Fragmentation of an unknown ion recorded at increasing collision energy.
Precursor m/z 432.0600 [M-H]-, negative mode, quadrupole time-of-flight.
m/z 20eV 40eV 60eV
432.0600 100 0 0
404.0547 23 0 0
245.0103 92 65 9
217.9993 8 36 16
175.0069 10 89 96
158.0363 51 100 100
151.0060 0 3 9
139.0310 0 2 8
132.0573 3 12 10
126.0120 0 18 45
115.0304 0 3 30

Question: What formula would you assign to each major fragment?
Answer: 245.0103 C10H5ClF3N2-; 175.0069 C9H4ClN2-
Question: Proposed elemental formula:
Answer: C18H11ClF3N7O
Question: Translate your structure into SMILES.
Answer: O=C(Nc1cccc(-n2cnnn2)c1)c1cnn(-c2ccc(Cl)cc2)c1C(F)(F)F
